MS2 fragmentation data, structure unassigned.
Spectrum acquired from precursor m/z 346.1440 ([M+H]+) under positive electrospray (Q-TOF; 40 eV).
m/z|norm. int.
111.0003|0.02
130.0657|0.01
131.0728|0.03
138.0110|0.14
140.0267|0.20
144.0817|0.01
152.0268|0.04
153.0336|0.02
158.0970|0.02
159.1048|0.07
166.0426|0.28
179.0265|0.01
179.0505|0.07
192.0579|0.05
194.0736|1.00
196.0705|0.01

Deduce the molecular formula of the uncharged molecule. C17H20ClN5O. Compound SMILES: CN(C(=O)c1nccnc1N)C1CCN(c2ccc(Cl)cc2)CC1.
